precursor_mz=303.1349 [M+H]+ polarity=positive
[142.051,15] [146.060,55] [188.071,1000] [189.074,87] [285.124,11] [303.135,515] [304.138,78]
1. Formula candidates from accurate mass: C16H18N2O4 (+3.2 ppm), C14H20F2N2OS (+3.9 ppm), C10H19N6O3P (+6.6 ppm), C9H23FN4O2S2 (+9.9 ppm); 40 CHNOPSFCl formulas within 10 ppm
2. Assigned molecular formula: C16H18N2O4
3. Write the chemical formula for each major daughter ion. 188.071 C11H10NO2+, 146.060 C9H8NO+
4. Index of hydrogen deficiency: 9
5. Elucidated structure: CC(=O)N1CCc2cc(C(=O)N3CCC(C(=O)O)C3)ccc21
6. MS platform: Bruker timsTOF Pro 2
7. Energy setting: 20 eV
8. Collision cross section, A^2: 171.5
